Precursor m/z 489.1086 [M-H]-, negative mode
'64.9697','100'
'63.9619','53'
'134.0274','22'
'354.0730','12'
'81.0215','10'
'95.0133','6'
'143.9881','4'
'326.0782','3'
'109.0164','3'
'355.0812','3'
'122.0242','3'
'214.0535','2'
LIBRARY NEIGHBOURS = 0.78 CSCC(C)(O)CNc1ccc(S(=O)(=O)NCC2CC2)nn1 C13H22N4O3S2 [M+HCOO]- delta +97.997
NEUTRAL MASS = 490.1174
FORMULA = C24H21F3N2O4S
FRAGMENTS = 134.0274 C4H8NO2S-; 64.9697 HO2S-; 63.9619 O2S-
GROUPS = ketone; sulfonamide; benzene ring; pyridine; pyrrolidine; trifluoromethyl
NAME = TBOPP
SMILES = O=C(Cn1cc(S(=O)(=O)N2CCCC2)ccc1=O)c1ccc(-c2cccc(C(F)(F)F)c2)cc1
INSTRUMENT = Orbitrap ID-X
COLLISION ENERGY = 60% (normalized)
